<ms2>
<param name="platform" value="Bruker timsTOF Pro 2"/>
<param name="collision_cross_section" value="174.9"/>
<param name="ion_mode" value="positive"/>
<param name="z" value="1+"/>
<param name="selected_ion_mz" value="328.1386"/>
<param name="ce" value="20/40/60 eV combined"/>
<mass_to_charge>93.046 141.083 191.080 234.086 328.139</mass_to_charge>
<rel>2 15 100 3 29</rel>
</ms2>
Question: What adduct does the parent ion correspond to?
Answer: [M+H]+
Question: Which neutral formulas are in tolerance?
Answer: C9H22FN7OS2 (+0.6 ppm), C15H21NO7 (-1.5 ppm), C14H16F3N5O (+1.9 ppm), C16H22FNO3S (+2.7 ppm), C13H20F3NO5 (+6.0 ppm); 39 CHNOPSFCl formulas within 10 ppm
Question: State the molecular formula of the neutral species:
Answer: C14H16F3N5O
Question: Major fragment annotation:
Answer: 234.086 C9H11F3N3O+; 191.080 C8H10F3N2+
Question: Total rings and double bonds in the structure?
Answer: 8
Question: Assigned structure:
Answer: Cc1cnc(C(=O)NC(c2c(C)nn(C)c2C)C(F)(F)F)cn1
